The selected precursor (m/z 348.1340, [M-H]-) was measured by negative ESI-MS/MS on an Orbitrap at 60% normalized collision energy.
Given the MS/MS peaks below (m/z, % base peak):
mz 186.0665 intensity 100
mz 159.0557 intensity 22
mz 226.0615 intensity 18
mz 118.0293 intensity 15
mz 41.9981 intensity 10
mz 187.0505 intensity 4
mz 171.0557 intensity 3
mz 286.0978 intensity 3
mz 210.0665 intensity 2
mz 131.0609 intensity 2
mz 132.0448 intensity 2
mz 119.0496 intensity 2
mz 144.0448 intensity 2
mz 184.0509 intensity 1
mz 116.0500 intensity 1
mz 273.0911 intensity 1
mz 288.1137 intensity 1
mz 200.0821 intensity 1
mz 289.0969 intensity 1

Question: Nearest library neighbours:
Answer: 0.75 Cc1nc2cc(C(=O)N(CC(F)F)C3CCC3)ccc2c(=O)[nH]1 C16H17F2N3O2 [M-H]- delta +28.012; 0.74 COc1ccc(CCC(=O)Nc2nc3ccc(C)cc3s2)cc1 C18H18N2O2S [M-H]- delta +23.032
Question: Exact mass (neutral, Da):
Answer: 349.1426
Question: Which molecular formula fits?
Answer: C20H19N3O3
Question: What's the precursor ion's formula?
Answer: C20H18N3O3-
Question: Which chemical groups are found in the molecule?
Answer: amide; phenol; methoxy; benzene ring; pyrimidine
Question: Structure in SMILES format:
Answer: COc1ccccc1CCC(=O)Nc1cnc(-c2cccc(O)c2)nc1
